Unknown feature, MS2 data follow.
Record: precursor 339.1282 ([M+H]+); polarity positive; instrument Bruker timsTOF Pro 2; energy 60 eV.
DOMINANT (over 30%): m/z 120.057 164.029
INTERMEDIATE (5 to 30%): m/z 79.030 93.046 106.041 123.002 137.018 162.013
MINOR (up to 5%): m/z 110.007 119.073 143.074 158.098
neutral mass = 338.1201
precursor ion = C18H19N4OS+
fragments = 164.029 C7H6N3S+; 162.013 C7H4N3S+; 79.030 C4H3N2+
formula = C18H18N4OS
rdbe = 12
groups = amide; benzene ring; thiazole; pyrimidine
smiles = s1c(C(=O)Nc2cc(CC)ccc2CC)cnc1-c1ncccn1
